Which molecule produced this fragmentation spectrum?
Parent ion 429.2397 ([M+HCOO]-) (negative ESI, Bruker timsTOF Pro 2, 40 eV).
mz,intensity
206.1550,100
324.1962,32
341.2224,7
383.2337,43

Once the [M+HCOO]- adduct is accounted for, M = 429.2397 - 44.9982 = 384.2415 Da.
45 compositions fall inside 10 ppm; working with C23H32N2O3 (+0.5 ppm; RDBE 9).
Breaking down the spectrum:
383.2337 C23H31N2O3-, loss of formic acid from the adduct (CH2O2)
341.2224 C21H29N2O2-, loss of C3H4O3
324.1962 C21H26NO2-, loss of C3H7NO3
206.1550 C13H20NO-, loss of C11H13NO4
Structural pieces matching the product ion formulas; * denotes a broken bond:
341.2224 *NC(CC(=O)NCC12CC3CC(CC(C3)C1)C2)c1ccc(OC)cc1
324.1962 *C(CC(=O)NCC12CC3CC(CC(C3)C1)C2)c1ccc(OC)cc1
206.1550 *CC(=O)NCC12CC3CC(CC(C3)C1)C2
Pretty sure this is COc1ccc(C(CC(=O)NCC23CC4CC(CC(C4)C2)C3)NC(C)=O)cc1 - formula checks out as C23H32N2O3.
Caveat: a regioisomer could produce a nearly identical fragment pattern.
